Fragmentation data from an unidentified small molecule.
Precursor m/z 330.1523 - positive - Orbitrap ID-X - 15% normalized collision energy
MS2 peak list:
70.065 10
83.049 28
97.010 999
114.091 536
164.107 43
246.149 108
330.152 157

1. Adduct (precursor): [M+H]+
2. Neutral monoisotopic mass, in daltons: 329.1449
3. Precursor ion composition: C19H24NO2S+
4. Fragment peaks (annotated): 246.149 C15H20NO2+, 164.107 C10H14NO+, 114.091 C6H12NO+, 97.010 C5H5S+
5. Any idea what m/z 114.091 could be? C6H12NO+
6. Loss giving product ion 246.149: C4H4S
7. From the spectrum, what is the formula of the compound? C19H23NO2S
8. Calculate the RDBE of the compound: 9
9. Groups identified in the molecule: amide, benzene ring, thiophene
10. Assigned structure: O=C(CCc1ccccc1)N(Cc1cccs1)C1CCOCC1
